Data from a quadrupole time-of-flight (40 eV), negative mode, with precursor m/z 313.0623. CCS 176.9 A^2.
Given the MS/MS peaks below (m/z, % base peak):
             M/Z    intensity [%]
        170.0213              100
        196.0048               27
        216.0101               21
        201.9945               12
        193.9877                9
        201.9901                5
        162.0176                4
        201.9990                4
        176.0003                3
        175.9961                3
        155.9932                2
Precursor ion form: [M-H]-
Best-fit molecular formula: C14H13F3N2OS
Q: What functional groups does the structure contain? amide; nitrile; thioether; benzene ring; trifluoromethyl
SMILES: N#Cc1ccc(SCC(=O)NCC2CC2)cc1C(F)(F)F
Name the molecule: 2-{[4-cyano-3-(trifluoromethyl)phenyl]sulfanyl}-N-(cyclopropylmethyl)acetamide
